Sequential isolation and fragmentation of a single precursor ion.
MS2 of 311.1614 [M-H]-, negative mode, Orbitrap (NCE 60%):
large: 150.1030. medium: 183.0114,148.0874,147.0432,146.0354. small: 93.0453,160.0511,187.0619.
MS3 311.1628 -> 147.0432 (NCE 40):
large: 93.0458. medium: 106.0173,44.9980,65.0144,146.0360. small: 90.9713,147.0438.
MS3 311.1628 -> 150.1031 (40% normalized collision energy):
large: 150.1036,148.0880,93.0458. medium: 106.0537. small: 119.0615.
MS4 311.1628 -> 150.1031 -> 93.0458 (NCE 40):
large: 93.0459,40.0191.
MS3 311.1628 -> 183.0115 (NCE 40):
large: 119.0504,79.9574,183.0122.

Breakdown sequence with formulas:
C16H19N6O- -(C8H7N3O)-> C8H12N3- -(C3H7N)-> C5H5N2-
What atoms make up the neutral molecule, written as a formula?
C16H20N6O
Putative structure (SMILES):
COc1ccc2[nH]c(CN3CCC(c4ncc[nH]4)CC3)nc2n1
